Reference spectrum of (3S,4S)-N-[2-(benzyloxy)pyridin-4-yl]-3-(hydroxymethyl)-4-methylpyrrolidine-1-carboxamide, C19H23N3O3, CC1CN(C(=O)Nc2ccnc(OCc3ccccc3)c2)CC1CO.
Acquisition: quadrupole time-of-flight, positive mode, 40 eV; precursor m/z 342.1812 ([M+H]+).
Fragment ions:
mz 81.0708; h 47 / mz 91.0553; h 999 / mz 116.1078; h 62 / mz 121.0403; h 24 / mz 142.0873; h 30 / mz 149.0355; h 520 / mz 201.1028; h 23 / mz 227.0826; h 109
